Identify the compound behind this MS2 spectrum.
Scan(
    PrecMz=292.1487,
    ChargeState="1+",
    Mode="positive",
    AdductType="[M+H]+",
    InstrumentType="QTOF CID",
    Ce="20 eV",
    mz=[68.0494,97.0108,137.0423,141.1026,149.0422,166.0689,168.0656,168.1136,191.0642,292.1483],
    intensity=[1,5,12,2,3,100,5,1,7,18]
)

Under [M+H]+, neutral M equals 292.1487 - 1.0073 = 291.1414 Da.
Elemental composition C15H21N3OS (+3.1 ppm, RDBE 7), picked from 21 formulas within 10 ppm.
Observed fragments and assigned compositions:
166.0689 C9H12NS+, loss of C6H10N2O
137.0423 C8H9S+, loss of C7H13N3O
97.0108 C5H5S+, loss of C10H17N3O
Proposed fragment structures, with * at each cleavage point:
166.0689 *CN1CCCC1c1ccsc1
137.0423 *CCCC(*)c1ccsc1
97.0108 *C(*)c1ccsc1
Which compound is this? 5-tert-butyl-3-{[2-(thiophen-3-yl)pyrrolidin-1-yl]methyl}-1,2,4-oxadiazole, C15H21N3OS, SMILES CC(C)(C)c1nc(CN2CCCC2c2ccsc2)no1.
A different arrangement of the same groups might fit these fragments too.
